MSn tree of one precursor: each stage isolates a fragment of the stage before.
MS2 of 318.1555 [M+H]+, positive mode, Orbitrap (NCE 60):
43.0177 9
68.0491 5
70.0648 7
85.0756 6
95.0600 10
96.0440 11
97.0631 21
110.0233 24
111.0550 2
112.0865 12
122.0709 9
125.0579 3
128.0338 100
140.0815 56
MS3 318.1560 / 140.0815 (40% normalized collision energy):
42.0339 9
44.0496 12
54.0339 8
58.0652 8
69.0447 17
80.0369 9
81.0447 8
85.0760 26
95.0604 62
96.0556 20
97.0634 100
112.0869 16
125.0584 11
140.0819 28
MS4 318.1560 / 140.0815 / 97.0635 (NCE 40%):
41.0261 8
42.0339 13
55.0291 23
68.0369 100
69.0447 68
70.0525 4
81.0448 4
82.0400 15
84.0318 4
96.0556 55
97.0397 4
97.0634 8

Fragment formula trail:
C15H20N5O3+, minus C9H10N2O2 gives C6H10N3O+, minus C2H3O gives C4H7N3+
- Elemental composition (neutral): C15H19N5O3
- Canonical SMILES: Cc1cc(C(=O)N2CCC(Oc3cncc(N(C)C)n3)C2)no1
